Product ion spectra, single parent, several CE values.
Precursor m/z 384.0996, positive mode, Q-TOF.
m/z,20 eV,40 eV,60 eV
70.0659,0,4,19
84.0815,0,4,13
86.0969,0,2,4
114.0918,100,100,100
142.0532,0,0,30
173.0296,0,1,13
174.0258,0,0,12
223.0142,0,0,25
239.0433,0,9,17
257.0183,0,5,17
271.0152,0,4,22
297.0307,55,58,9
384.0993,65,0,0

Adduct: [M+H]+
Fragments: 297.0307 C13H8F3N2OS+, 271.0152 C11H6F3N2OS+, 257.0183 C13H6FN2OS+, 239.0433 C11H6F3N2O+, 114.0918 C6H12NO+, 84.0815 C5H10N+, 70.0659 C4H8N+
Formula: C17H16F3N3O2S
Smiles: c1(C#N)c(C(F)(F)F)cc(-c2ccco2)nc1SCCN1CCOCC1
